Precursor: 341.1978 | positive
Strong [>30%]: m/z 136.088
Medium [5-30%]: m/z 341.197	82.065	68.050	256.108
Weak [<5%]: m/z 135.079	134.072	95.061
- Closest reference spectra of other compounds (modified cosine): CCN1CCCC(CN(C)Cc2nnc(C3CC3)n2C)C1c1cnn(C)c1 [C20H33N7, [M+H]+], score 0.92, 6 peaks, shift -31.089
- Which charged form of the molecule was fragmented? [M+H]+
- Which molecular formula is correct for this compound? C19H24N4O2
- Major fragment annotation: 136.088 C7H10N3+, 82.065 C5H8N+, 68.050 C4H6N+
- Groups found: amide, benzene ring
- Structure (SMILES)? Cn1c(COc2ccccc2C(=O)NC2CCCC2)nnc1C1CC1
- Which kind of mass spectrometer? Bruker timsTOF Pro 2
- CE: 20/40/60 eV combined
- CCS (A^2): 190.1
